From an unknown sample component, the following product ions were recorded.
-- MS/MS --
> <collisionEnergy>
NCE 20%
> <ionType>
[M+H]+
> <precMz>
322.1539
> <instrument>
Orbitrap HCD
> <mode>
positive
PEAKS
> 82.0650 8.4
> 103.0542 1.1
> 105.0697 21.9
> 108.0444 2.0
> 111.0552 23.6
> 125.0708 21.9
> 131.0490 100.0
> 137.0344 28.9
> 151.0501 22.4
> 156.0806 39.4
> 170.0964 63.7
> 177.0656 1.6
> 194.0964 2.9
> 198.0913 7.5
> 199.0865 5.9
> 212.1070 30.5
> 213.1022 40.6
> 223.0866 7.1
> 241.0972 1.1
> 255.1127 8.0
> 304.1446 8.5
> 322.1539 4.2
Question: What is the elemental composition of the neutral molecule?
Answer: C19H19N3O2
Question: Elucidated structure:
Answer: C(C(=O)Nc1cccnc1OC)C(c1ccccc1)n1cccc1
